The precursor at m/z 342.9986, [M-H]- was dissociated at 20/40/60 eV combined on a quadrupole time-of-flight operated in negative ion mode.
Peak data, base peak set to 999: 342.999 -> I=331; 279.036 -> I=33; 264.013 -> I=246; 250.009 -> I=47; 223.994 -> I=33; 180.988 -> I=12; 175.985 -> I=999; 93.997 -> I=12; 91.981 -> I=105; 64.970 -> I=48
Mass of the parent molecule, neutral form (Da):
344.0056
Parent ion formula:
C13H12ClN2O3S2-
Propose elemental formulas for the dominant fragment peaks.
264.013 C12H10NO2S2-; 250.009 C12H9ClNOS-; 175.985 C5H6NO2S2-; 91.981 CH2NO2S-; 64.970 HO2S-
What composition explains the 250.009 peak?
C12H9ClNOS-
For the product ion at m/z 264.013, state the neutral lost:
CH2ClNO
Best-fit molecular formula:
C13H13ClN2O3S2
Anyone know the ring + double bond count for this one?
8
Substructures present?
amide; sulfonamide; benzene ring; thiophene; aryl chloride
SMILES:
CNS(=O)(=O)c1csc(C(=O)NCc2cccc(Cl)c2)c1
